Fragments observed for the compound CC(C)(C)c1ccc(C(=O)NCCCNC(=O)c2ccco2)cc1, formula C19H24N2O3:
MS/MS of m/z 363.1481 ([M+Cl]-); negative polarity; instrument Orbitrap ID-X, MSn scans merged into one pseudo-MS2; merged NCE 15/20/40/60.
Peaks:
{{43.019, 4%} "C2H3O-", {44.998, 4%}, {78.035, 35%} "C5H4N-", {94.030, 19%} "C5H4NO-", {96.045, 14%} "C5H6NO-", {106.030, 22%} "C6H4NO-", {109.017, 17%}, {122.024, 14%} "C6H4NO2-", {123.033, 56%}, {124.040, 24%} "C6H6NO2-", {152.071, 83%} "C8H10NO2-", {317.130, 100%}}
